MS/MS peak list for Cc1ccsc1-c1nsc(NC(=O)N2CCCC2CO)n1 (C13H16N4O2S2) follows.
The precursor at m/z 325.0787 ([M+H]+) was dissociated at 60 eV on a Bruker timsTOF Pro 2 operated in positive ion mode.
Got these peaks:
# m/z (Th)	Relative	annotation
75.002	13
84.082	22	C5H10N+
85.066	9	C5H9O+
97.011	65	C5H5S+
102.092	19	C5H12NO+
110.006	6
112.022	8
122.007	43
123.014	58
124.022	100
128.983	15
137.018	7
140.984	13
155.994	17
198.016	9	C7H8N3S2+
223.995	26	C8H6N3OS2+
CCS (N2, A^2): 172.8
